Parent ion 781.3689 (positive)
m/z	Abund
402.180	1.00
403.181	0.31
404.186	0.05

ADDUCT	[2M+Na]+
FORMULA	C22H25N3O3
FRAGMENTS	402.180 C22H25N3NaO3+
INSTRUMENT	Bruker timsTOF Pro 2
COLLISION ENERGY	60 eV
CCS	275.6
